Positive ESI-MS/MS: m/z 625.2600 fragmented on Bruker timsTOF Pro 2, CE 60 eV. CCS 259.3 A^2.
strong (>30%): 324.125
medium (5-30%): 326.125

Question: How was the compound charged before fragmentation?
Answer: [2M+Na]+
Question: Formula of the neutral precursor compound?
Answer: C14H23NO4S
Question: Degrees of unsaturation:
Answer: 4
